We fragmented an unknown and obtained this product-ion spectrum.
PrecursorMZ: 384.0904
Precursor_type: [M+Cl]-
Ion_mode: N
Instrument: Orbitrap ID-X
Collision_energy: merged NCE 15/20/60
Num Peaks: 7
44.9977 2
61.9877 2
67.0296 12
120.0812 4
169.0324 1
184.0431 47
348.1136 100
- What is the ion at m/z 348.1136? C15H18N5O3S-
- Which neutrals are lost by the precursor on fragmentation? ClH (hydrogen chloride) to 348.1136
- Molecular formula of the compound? C15H19N5O3S
- What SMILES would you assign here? Cc1ccc(S(=O)(=O)NCc2nnc3n2CCN(C)C3=O)c(C)c1
